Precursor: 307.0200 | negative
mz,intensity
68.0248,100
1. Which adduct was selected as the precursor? [M-H]-
2. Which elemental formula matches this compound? C12H13BrN4O
3. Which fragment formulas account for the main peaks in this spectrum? 68.0248 C2H2N3-
4. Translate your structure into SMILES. CC(Cn1cncn1)C(=O)Nc1ccc(Br)cc1
5. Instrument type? Orbitrap ID-X
6. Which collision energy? 60% (normalized)
